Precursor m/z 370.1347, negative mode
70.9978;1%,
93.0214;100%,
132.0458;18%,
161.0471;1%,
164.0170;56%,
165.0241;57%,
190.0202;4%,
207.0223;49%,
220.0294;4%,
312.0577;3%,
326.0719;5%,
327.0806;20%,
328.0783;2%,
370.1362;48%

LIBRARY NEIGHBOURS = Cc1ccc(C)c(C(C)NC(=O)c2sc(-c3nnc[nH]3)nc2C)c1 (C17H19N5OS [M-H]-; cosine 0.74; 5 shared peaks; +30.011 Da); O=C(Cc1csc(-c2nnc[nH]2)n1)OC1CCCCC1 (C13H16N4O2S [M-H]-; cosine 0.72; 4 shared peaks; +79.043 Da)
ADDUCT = [M-H]-
CANDIDATE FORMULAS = C13H24F2N3O5P (-0.5 ppm), C18H21N5O2S (+1.0 ppm), C12H23F2N5O4S (-5.1 ppm), C11H21F3N7O2P (-7.2 ppm); 81 CHNOPSFCl formulas within 10 ppm
FORMULA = C18H21N5O2S
FRAGMENTS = 327.0806 C15H13N5O2S-, 326.0719 C15H12N5O2S-, 190.0202 C7H4N5S-, 165.0241 C6H5N4S-, 132.0458 C8H6NO-
RDBE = 11
GROUPS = amide; benzene ring; thiazole
NAME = 4-methyl-N-[(2-methyl-4-propoxyphenyl)methyl]-2-(4H-1,2,4-triazol-3-yl)-1,3-thiazole-5-carboxamide
SMILES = CCCOc1ccc(CNC(=O)c2sc(-c3nnc[nH]3)nc2C)c(C)c1
INSTRUMENT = Bruker timsTOF Pro 2
COLLISION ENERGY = 40 eV
CCS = 207.6
